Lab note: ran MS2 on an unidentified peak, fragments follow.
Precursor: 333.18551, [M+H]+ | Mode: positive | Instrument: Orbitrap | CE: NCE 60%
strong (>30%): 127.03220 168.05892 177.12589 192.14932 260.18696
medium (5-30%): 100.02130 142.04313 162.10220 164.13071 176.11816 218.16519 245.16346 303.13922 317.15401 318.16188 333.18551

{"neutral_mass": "332.1783", "precursor_ion": "C16H25N6S+", "fragments": "317.15401 C15H21N6S+, 218.16519 C13H20N3+, 192.14932 C11H18N3+, 177.12589 C10H15N3+, 176.11816 C10H14N3+, 168.05892 C7H10N3S+, 162.10220 C9H12N3+, 127.03220 C5H7N2S+", "formula": "C16H24N6S", "rdbe": "8", "groups": "aniline nitrogen; piperazine; pyrimidine", "smiles": "Cc1nc(N2CCN(c3nc(C)ns3)CC2)cc(C(C)(C)C)n1", "name": "4-tert-butyl-2-methyl-6-[4-(3-methyl-1,2,4-thiadiazol-5-yl)piperazin-1-yl]pyrimidine"}
